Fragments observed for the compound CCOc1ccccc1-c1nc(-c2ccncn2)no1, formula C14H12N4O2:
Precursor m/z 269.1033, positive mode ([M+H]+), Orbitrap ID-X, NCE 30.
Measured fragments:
5–30 %: 122.0346; 131.0489; 149.0594; 269.1035 [C14H13N4O2+]
> 30 %: 121.0281; 121.0644 [C8H9O+]; 241.0721 [C12H9N4O2+]
